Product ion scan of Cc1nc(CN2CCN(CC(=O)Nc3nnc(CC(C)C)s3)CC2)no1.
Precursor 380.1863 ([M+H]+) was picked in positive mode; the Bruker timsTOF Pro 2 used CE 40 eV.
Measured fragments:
mass=111.0926;height=100 C6H11N2+
mass=195.1249;height=66 C9H15N4O+
mass=98.0849;height=53 C5H10N2+
mass=153.1144;height=16 C7H13N4+
mass=177.1146;height=9 C9H13N4+
mass=83.0625;height=6
mass=158.0754;height=5 C6H12N3S+
mass=82.0661;height=5 C5H8N+
mass=152.0827;height=4 C7H10N3O+
mass=97.0770;height=3 C5H9N2+
mass=96.0694;height=2 C5H8N2+
mass=110.0723;height=2 C5H8N3+
CCS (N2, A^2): 201.2
